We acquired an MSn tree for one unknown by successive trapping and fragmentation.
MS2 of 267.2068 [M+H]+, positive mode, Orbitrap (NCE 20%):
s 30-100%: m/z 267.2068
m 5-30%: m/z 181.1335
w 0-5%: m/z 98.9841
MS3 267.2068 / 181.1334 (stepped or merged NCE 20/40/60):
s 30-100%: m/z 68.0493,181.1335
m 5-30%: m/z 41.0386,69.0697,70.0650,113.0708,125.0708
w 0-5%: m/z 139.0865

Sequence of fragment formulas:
C15H27N2O2+, minus C5H10O gives C10H17N2O+
MolecularFormula: C15H26N2O2. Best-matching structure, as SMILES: CC(C)C1COC(C(C)(C)C2=NC(C(C)C)CO2)=N1.
